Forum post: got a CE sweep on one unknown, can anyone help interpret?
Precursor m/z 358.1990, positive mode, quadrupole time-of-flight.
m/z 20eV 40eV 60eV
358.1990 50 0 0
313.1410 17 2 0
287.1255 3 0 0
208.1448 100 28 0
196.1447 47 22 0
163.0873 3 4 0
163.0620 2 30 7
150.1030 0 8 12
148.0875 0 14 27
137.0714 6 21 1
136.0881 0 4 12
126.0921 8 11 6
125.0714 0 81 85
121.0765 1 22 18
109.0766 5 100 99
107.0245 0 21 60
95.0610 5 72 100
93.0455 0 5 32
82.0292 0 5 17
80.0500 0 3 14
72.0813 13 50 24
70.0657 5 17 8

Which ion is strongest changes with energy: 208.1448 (C11H18N3O+) at the low end, 95.0610 (C5H7N2+) at the high end.
Adduct	[M+H]+
Formula	C17H23N7O2
Smiles	CCN1CCOC(CNc2ncnc3onc(C)c23)C1c1cnn(C)c1
